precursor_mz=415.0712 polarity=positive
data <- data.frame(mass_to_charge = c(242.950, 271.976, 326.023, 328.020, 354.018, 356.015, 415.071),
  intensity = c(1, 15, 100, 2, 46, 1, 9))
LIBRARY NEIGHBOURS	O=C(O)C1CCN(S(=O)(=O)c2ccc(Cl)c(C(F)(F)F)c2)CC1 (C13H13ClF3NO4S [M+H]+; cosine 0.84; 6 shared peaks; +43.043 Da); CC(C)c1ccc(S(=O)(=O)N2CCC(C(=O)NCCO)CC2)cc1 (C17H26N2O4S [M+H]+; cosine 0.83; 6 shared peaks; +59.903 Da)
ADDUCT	[M+H]+
FORMULA	C15H18ClF3N2O4S
SMILES	CCONC(=O)C1CCN(S(=O)(=O)c2ccc(Cl)c(C(F)(F)F)c2)CC1
INSTRUMENT	Bruker timsTOF Pro 2
COLLISION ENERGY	20 eV
CCS	185.8
